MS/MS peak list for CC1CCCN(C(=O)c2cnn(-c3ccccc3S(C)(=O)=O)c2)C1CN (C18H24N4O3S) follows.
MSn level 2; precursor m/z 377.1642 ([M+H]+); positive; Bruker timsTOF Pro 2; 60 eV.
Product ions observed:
s (over 30%): 114.0472 143.0372 159.0324 249.0339 [C11H9N2O3S+] | m (5 to 30%): 103.0420 115.0465 131.0369 [C6H3N4+] 142.0531 170.0482 [C10H6N2O+] 171.0560 [C10H7N2O+] 222.0230 | w (up to 5%): 77.0388 [C6H5+] 80.0495 [C5H6N+] 95.0862 [C7H11+] 112.1125 [C7H14N+] 136.0221 144.0696 [C9H8N2+] 158.0490 [C9H6N2O+] 186.0432 206.9991
